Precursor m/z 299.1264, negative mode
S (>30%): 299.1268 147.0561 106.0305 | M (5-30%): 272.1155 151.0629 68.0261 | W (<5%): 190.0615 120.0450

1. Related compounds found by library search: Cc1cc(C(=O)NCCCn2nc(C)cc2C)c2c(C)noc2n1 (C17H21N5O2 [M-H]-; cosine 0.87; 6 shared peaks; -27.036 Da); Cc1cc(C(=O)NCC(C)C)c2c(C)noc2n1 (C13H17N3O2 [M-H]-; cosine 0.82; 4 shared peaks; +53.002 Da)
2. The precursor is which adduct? [M-H]-
3. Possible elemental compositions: C14H16N6O2 (+0.7 ppm), C14H24N2OS2 (+2.2 ppm), C12H21N4O3P (-4.8 ppm); 36 CHNOPSFCl formulas within 10 ppm
4. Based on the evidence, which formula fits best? C14H16N6O2
5. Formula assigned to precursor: C14H15N6O2-
6. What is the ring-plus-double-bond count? 10
7. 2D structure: Cc1cc(C(=O)NCCCn2cncn2)c2c(C)noc2n1
8. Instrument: Bruker timsTOF Pro 2
9. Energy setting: 20 eV
10. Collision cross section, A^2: 170.1
